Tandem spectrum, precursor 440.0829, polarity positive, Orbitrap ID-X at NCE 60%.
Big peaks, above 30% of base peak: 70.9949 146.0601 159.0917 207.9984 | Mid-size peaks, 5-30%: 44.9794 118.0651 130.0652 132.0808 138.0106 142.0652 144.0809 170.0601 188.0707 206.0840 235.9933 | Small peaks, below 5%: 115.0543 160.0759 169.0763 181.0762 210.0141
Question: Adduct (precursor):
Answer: [M+H]+
Question: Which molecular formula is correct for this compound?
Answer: C22H18ClN3O3S
Question: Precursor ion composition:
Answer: C22H19ClN3O3S+
Question: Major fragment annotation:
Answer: 235.9933 C11H7ClNOS+; 207.9984 C10H7ClNS+; 159.0917 C10H11N2+; 132.0808 C9H10N+; 130.0652 C9H8N+
Question: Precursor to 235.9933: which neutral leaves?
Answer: C11H12N2O2
